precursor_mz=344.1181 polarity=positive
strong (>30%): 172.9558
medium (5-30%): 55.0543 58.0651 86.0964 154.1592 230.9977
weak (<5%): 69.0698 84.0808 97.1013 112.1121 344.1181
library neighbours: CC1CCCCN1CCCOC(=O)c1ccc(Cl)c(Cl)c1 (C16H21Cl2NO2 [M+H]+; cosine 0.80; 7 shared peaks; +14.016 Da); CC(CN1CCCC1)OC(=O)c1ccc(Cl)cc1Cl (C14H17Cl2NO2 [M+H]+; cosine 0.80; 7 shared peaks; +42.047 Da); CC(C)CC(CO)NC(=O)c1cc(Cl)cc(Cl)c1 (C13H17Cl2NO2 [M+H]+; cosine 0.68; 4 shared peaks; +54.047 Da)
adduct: [M+H]+
formula: C17H23Cl2NO2
diagnostic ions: 84.0808 = tetrahydropyridinium (piperidine type)
smiles: c1(C(=O)OC(C)CN2C(C)CCCC2C)ccc(Cl)cc1Cl
instrument: Orbitrap ID-X
collision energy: NCE 45%
